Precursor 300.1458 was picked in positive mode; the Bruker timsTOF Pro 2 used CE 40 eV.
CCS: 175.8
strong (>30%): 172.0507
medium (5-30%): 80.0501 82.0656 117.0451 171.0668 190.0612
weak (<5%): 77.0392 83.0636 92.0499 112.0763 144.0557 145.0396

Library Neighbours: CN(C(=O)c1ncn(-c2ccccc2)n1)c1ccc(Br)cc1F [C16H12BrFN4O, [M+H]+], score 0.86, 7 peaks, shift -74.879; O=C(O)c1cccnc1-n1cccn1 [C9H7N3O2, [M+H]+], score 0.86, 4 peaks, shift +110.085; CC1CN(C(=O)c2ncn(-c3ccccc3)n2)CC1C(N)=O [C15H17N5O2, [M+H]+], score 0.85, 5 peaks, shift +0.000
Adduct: [M+H]+
Neutral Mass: 299.1382
Candidate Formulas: C15H17N5O2 (+1.0 ppm), C12H23F2NO3S (+6.2 ppm), C9H22ClN5O4 (+8.3 ppm); 24 CHNOPSFCl formulas within 10 ppm
Formula: C15H17N5O2
Precursor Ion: C15H18N5O2+
Fragments: 172.0507 C9H6N3O+; 171.0668 C9H7N4+; 112.0763 C6H10NO+; 82.0656 C5H8N+; 80.0501 C5H6N+
Diagnostic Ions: 77.0392 = phenyl
Rdbe: 10
Smiles: O=C(c1ncn(-c2ccccc2)n1)N1CC(NC2COC2)C1
Name: N-(oxetan-3-yl)-1-(1-phenyl-1H-1,2,4-triazole-3-carbonyl)azetidin-3-amine
